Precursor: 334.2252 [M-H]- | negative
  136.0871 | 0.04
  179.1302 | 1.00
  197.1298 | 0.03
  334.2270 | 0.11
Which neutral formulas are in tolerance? C17H29N5O2 (+1.0 ppm), C14H30FN5O3 (-2.4 ppm), C16H34ClN3O2 (-4.4 ppm), C15H28F3N5 (+8.3 ppm), C17H34FNO2S (+9.1 ppm); 11 CHNOPSFCl formulas within 10 ppm
Molecular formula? C17H29N5O2
Assign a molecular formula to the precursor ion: C17H28N5O2-
Deduced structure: CC1CC(CNC(=O)N2CCn3c(C(C)C)nnc3C2C)CCO1
MS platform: Bruker timsTOF Pro 2
Energy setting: 20 eV
Collision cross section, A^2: 185.6
